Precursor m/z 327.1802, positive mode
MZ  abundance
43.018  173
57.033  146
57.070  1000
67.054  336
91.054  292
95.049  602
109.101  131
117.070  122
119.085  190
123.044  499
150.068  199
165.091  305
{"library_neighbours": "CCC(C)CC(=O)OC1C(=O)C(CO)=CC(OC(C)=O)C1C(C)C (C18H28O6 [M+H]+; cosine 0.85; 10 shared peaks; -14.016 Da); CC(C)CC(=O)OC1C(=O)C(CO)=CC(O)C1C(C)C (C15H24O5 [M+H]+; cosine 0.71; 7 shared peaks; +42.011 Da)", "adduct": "[M+H]+", "neutral_mass": "326.1729", "formula": "C17H26O6", "precursor_ion": "C17H27O6+", "class": "Prenol lipids / Monoterpenoids", "smiles": "CC(=O)OC1C=C(CO)C(=O)C(OC(=O)CC(C)C)C1C(C)C", "instrument": "Orbitrap ID-X", "collision_energy": "NCE 60%"}
